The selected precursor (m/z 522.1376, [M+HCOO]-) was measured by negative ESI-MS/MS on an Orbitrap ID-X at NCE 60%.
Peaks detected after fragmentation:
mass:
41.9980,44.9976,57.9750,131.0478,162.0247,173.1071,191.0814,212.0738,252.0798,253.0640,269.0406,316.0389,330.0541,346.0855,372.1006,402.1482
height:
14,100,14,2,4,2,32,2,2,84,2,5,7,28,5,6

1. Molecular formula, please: C22H27N3O5S2
2. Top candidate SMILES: CCCCN1C(SCC(=O)NCc2cccc(OC)c2OC)=NS(=O)(=O)c2ccccc21
